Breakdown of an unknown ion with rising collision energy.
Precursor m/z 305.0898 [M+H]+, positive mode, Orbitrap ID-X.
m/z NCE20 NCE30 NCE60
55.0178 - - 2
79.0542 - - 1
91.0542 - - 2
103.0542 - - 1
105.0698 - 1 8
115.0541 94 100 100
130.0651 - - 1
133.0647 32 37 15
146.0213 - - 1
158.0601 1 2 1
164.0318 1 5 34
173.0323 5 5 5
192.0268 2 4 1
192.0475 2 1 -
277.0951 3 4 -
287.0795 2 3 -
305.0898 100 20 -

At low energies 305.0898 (C16H12F3N2O+) dominates the spectrum; 115.0541 (C9H7+) does so at high energies.
- Give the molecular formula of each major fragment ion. 133.0647 C9H9O+; 115.0541 C9H7+
- Molecular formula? C16H11F3N2O
- Proposed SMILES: C1(c2ccc(C(F)(F)F)cn2)=NC2c3ccccc3CC2O1
